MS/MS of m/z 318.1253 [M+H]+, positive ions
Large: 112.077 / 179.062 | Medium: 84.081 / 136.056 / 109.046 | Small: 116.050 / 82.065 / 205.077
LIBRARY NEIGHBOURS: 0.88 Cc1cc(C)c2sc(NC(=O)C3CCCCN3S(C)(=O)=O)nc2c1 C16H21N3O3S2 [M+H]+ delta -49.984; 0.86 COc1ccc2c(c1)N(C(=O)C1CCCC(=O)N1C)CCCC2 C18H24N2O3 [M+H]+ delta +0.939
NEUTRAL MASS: 317.1176
FORMULA: C16H16FN3O3
DIAGNOSTIC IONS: 109.046 = fluorobenzyl, 84.081 = tetrahydropyridinium (piperidine type)
GROUPS: amide; lactam; benzene ring; aryl fluoride
SMILES: CN1C(=O)CCCC1C(=O)Nc1nc(-c2ccccc2F)co1
INSTRUMENT: Bruker timsTOF Pro 2
COLLISION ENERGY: 40 eV
CCS: 176.0
